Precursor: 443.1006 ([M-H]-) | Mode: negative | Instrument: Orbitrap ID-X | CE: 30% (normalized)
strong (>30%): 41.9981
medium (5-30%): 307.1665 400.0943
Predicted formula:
C18H19F3N4O4S
Diagnostic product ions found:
41.9981 = cyanate
Structure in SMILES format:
CN(C)S(=O)(=O)c1c[nH]c(C(=O)N2CCNC(=O)C2c2ccc(C(F)(F)F)cc2)c1
